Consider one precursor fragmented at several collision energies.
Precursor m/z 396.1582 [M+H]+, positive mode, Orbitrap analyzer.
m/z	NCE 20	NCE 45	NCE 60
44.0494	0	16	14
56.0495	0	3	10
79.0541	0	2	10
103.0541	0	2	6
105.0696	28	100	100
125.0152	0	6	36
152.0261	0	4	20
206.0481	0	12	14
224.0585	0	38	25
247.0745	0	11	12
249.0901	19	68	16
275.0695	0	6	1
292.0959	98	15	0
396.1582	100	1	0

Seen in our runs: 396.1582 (C21H23ClN5O+) tops the low-energy scan, 105.0696 (C8H9+) tops the high-energy scan.
{"fragments": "292.0959 C13H15ClN5O+; 249.0901 C12H14ClN4+; 247.0745 C12H12ClN4+; 206.0481 C10H9ClN3+; 125.0152 C7H6Cl+; 105.0696 C8H9+; 44.0494 C2H6N+", "formula": "C21H22ClN5O", "smiles": "CC(NC(=O)N1CCn2c(Cc3ccccc3Cl)nnc2C1)c1ccccc1"}
